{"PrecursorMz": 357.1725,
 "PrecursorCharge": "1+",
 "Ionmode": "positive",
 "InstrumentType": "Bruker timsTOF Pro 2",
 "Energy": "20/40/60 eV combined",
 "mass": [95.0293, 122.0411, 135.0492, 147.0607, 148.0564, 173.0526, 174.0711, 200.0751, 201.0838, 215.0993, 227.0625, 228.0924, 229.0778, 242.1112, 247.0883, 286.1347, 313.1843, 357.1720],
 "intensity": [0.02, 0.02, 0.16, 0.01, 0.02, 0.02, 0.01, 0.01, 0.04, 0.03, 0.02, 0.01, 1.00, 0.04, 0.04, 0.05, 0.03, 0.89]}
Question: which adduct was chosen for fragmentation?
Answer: [M+H]+
Question: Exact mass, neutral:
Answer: 356.1649
Question: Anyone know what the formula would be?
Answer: C19H21FN4O2
Question: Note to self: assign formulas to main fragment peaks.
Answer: 313.1843 C18H22FN4+; 286.1347 C16H17FN3O+; 242.1112 C14H13FN3+; 229.0778 C13H10FN2O+; 201.0838 C12H10FN2+
Question: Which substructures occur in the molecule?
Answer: amide, lactam, benzene ring, pyrazole, aryl fluoride
Question: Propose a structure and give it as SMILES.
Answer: CN1CCCN(C(=O)c2nn(-c3ccccc3F)c3c2CCC3)CC1=O
